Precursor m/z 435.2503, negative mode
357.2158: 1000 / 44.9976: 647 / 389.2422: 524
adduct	[M+HCOO]-
neutral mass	390.2519
formula	C22H34N2O4
smiles	N(C(=O)CCCNC(=O)c1ccc(C(C)(C)C)cc1)C(CC(C)C)C(=O)OC
instrument	Orbitrap ID-X
collision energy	NCE 15
